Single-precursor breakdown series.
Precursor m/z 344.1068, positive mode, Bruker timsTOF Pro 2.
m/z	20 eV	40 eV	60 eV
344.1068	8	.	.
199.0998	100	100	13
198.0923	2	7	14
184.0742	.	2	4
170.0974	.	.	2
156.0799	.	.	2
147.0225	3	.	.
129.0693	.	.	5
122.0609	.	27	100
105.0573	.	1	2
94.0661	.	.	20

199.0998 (C13H13NO+) rules the low-energy spectrum, and 122.0609 (C7H8NO+) rules the high-energy one.
Q: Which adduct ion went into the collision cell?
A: [M+H]+
Q: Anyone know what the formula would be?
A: C17H17N3O3S
Q: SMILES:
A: CN(c1ccc(Oc2ccccc2)cc1)S(=O)(=O)c1cn(C)cn1
